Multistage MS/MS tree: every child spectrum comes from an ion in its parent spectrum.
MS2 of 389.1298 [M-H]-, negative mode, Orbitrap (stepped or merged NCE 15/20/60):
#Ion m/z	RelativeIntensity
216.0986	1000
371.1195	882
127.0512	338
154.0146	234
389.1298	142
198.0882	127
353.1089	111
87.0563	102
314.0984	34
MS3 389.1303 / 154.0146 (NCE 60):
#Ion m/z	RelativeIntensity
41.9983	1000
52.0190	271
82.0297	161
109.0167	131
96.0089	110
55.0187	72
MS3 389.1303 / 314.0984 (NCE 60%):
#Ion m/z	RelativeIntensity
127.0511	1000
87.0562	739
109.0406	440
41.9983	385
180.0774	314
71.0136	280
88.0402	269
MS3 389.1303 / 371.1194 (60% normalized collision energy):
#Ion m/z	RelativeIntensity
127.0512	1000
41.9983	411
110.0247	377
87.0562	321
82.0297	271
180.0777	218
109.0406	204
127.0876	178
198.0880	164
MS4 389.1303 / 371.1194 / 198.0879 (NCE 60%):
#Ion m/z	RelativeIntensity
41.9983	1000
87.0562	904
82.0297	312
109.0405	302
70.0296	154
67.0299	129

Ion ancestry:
C14H21N4O9-, minus C8H17N3O5 gives C6H4NO4-
C14H21N4O9-, minus C2H5NO2 gives C12H16N3O7-
C14H21N4O9-, minus H2O gives C14H19N4O8-, minus C6H7NO5 gives C8H12N3O3-
- Empirical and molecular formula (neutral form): C14H22N4O9
- Annotated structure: CC(N)C(=O)NC(CCC(=O)O)C(=O)NC(CC(=O)O)C(=O)NCC(=O)O
- Compound: Epitalon
